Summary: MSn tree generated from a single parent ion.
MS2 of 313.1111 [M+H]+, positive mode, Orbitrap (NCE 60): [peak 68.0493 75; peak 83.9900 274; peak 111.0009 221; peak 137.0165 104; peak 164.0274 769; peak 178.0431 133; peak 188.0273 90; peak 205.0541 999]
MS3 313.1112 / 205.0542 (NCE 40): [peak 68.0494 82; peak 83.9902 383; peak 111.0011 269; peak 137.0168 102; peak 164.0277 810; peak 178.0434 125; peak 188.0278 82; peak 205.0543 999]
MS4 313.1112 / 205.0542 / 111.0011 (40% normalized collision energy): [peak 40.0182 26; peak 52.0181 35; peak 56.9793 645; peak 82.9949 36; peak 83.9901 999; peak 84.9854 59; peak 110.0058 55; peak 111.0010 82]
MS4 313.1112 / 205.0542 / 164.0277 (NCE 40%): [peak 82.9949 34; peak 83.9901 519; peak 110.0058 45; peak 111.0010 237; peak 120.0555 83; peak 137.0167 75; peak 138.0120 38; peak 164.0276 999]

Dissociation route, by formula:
C16H17N4OS+, minus C7H8O gives C9H9N4S+, minus C5H6N2 gives C4H3N2S+
C16H17N4OS+, minus C7H8O gives C9H9N4S+, minus C2H3N gives C7H6N3S+
{"formula": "C16H16N4OS", "smiles": "COc1ccc(Sc2nccnc2-n2nc(C)cc2C)cc1", "name": "2-(3,5-dimethyl-1H-pyrazol-1-yl)-3-[(4-methoxyphenyl)sulfanyl]pyrazine"}
